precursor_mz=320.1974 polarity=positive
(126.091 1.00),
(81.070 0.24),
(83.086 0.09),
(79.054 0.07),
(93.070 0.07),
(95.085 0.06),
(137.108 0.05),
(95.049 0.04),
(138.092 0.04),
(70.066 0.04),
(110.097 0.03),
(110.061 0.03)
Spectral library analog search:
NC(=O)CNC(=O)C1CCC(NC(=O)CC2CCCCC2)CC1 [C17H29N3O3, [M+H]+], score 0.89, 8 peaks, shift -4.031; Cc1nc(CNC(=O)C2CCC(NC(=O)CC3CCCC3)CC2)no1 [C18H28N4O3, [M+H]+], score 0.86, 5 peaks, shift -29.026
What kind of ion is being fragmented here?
[M+H]+
What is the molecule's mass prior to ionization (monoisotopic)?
319.1896
Composition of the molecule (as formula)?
C17H25N3O3
Give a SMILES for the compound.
O=C(NC1CCC(C(=O)N2CC(=O)N(C3CC3)C2)CC1)C1CC1
Instrument:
Bruker timsTOF Pro 2
Which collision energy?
60 eV
CCS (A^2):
185.3
